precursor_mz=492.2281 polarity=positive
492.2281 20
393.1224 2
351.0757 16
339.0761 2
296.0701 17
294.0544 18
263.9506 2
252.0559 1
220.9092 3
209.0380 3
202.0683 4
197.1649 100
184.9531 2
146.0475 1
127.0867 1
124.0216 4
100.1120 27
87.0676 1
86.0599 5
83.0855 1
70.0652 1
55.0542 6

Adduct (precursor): [M+H]+. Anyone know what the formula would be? C23H33N5O5S. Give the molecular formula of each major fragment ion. 294.0544 C12H12N3O4S+; 197.1649 C11H21N2O+; 100.1120 C6H14N+. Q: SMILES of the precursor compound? CC(CCNC(=O)c1nnc(-c2ccc(S(=O)(=O)N3CCOCC3)cc2)o1)N1CCCCCC1. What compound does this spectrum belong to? N-[3-(AZEPAN-1-YL)BUTYL]-5-[4-(MORPHOLINE-4-SULFONYL)PHENYL]-1,3,4-OXADIAZOLE-2-CARBOXAMIDE. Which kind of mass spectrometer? Orbitrap ID-X. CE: merged NCE 20/45/60.
